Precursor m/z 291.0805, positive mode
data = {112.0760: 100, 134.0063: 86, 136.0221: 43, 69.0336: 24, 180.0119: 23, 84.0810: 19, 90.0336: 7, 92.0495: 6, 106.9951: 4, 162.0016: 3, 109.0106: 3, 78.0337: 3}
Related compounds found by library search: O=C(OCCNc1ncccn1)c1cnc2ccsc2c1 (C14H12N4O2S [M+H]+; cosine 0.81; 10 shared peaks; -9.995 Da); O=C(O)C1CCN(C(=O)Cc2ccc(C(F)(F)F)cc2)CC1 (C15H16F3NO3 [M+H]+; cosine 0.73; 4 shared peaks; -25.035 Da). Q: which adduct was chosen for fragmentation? [M+H]+. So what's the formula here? C14H14N2O3S. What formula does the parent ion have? C14H15N2O3S+. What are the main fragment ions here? 180.0119 C8H6NO2S+; 136.0221 C7H6NS+; 134.0063 C7H4NS+; 112.0760 C6H10NO+; 69.0336 C4H5O+. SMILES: O=C(OCCN1CCCC1=O)c1cnc2ccsc2c1. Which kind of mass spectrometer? Bruker timsTOF Pro 2. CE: 60 eV. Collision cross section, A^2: 164.3.
